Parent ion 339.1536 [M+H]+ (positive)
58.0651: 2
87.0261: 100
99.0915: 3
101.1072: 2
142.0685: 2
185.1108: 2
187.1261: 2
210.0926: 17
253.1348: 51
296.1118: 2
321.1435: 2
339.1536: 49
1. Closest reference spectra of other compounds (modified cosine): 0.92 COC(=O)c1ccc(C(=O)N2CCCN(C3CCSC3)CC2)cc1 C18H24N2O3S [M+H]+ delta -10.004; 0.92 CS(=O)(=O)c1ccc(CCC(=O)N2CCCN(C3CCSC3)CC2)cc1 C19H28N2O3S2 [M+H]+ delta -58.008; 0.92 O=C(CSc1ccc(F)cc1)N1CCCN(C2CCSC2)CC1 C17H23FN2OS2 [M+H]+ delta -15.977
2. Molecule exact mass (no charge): 338.1464
3. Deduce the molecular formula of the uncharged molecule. C17H23FN2O2S
4. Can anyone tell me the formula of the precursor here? C17H24FN2O2S+
5. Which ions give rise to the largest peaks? 253.1348 C13H18FN2O2+, 210.0926 C11H13FNO2+, 87.0261 C4H7S+
6. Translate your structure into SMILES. C1CCN(C2CCSC2)CCN1C(=O)COc1ccccc1F
7. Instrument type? Orbitrap ID-X
8. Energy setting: NCE 30
